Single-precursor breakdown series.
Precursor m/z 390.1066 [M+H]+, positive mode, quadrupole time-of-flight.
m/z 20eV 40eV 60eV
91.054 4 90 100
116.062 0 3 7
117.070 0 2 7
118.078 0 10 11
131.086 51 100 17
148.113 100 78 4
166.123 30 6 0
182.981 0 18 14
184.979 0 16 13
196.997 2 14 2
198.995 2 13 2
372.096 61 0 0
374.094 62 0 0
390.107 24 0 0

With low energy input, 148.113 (C10H14N+) is the prominent product ion; with high energy input, 91.054 (C7H7+) is.
Q: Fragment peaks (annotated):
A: 372.096 C20H23BrNO+, 196.997 C9H10Br+, 182.981 C8H8Br+, 166.123 C10H16NO+, 148.113 C10H14N+, 131.086 C10H11+, 118.078 C9H10+, 91.054 C7H7+
Q: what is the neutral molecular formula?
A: C20H24BrNO2
Q: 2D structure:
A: c1cccc(CC(O)C(C)NC(=O)CCc2ccc(Br)c(C)c2)c1
